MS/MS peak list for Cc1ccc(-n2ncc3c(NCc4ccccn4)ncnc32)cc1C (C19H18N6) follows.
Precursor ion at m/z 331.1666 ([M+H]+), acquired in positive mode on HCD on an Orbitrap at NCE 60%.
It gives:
- strong (over 30%): 110.0596
- medium (5 to 30%): 314.1405 [C19H16N5+]; 287.1296; 239.1166 [C13H13N5+]; 238.1087 [C13H12N5+]; 224.0932 [C12H10N5+]; 212.1056; 211.0978 [C12H11N4+]; 156.0552; 92.0491 [C6H6N+]; 80.0491 [C5H6N+]; 65.0382
- weak (up to 5%): 331.1670 [C19H19N6+]; 272.1059; 252.1243 [C14H14N5+]; 225.1135 [C13H13N4+]; 197.0820; 120.0805; 107.0600 [C6H7N2+]; 93.0569 [C6H7N+]
